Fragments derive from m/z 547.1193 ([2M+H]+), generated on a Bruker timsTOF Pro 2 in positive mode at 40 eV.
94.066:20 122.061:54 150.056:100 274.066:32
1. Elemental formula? C13H11N3O2S
2. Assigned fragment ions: 122.061 C7H8NO+, 94.066 C6H8N+
3. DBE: 10
4. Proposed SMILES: Cc1ccn(Cc2nc(-c3ccsc3)no2)c(=O)c1
5. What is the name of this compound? 4-methyl-1-{[3-(thiophen-3-yl)-1,2,4-oxadiazol-5-yl]methyl}-1,2-dihydropyridin-2-one
